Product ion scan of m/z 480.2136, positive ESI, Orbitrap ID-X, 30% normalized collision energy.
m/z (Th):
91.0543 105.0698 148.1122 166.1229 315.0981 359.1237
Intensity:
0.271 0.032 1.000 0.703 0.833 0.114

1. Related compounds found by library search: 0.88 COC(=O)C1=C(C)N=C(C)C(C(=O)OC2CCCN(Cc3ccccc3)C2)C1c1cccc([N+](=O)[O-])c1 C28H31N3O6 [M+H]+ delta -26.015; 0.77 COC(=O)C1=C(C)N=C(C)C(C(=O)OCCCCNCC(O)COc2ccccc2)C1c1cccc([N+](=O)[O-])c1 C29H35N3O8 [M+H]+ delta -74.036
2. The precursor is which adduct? [M+H]+
3. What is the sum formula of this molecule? C26H29N3O6
4. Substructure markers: 91.0543 = benzyl/tropylium
5. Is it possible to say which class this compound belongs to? Hydropyridines
6. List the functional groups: ester; methoxy; tertiary amine; nitro; benzene ring
7. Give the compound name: Nicardipine
8. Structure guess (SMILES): COC(=O)C1=C(C)NC(C)=C(C(=O)OCCN(C)Cc2ccccc2)C1c1cccc([N+](=O)[O-])c1
